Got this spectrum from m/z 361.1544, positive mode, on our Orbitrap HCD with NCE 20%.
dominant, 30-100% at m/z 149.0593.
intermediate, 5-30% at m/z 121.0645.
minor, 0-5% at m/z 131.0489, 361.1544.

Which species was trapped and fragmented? [M+H]+. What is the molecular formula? C22H20N2O3. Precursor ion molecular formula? C22H21N2O3+. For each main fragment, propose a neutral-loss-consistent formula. 149.0593 C9H9O2+; 121.0645 C8H9O+. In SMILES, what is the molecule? CCOc1ccccc1C(=O)Nc1cccc(NC(=O)c2ccccc2)c1.
